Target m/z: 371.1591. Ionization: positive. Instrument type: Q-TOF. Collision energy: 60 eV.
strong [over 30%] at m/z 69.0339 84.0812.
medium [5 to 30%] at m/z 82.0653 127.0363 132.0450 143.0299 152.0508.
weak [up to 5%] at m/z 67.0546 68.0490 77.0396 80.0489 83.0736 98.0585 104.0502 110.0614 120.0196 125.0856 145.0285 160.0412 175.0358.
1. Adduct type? [M+H]+
2. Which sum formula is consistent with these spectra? C18H21F3N2O3
3. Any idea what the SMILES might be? O=C(COc1ccccc1C(F)(F)F)NC1CCN(C(=O)C2CC2)CC1
4. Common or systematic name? N-(1-cyclopropanecarbonylpiperidin-4-yl)-2-[2-(trifluoromethyl)phenoxy]acetamide
